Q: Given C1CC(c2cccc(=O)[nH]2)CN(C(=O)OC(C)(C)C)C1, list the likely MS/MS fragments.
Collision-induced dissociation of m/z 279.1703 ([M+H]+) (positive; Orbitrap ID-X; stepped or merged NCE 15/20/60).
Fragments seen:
70.0650 3 C4H8N+
126.0549 4 C6H8NO2+
133.0522 3 C8H7NO+
134.0600 6 C8H8NO+
148.0757 10 C9H10NO+
150.0913 72 C9H12NO+
160.0757 4 C10H10NO+
162.0914 8 C10H12NO+
179.1178 100 C10H15N2O+
188.0708 2 C11H10NO2+
205.0972 8 C11H13N2O2+
223.1078 72 C11H15N2O3+
